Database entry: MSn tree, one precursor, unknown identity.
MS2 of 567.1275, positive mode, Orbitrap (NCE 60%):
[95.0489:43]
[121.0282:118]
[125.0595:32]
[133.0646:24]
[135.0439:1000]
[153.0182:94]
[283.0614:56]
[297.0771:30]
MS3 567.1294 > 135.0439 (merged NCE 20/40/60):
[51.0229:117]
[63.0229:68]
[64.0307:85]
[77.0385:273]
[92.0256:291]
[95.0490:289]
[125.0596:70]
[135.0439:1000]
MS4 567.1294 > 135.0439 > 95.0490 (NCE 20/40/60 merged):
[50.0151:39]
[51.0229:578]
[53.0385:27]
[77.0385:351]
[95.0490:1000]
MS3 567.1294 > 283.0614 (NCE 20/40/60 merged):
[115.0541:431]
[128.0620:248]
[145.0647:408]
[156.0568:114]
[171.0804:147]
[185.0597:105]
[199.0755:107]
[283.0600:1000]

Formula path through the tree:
C32H23O10+ -(C24H16O8)-> C8H7O2+ -(C2O)-> C6H7O+
C32H23O10+ -(C16H12O5)-> C16H11O5+
Question: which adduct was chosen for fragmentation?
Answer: [M+H]+
Question: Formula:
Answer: C32H22O10
Question: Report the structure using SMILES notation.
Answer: c1(O)cc(O)c2c(=O)cc(-c3ccc(OC)cc3)oc2c1-c1cc(-c2cc(=O)c3c(O)cc(O)cc3o2)ccc1OC
Question: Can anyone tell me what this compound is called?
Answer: Isoginkgetin
